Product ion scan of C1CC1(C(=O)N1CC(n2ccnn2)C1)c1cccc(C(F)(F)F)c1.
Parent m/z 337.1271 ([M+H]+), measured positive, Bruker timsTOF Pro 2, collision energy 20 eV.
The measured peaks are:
big peaks: [213.0526 [C11H8F3O+] / 185.0578 [C10H8F3+]]
mid-size peaks: [337.1276 [C16H16F3N4O+] / 317.1213 [C16H15F2N4O+] / 268.0951 [C14H13F3NO+]]
small peaks: [289.1151 / 269.1026 [C12H12F3N4+] / 261.1207 / 234.0743 [C13H10F2NO+] / 206.0790 / 165.0517]
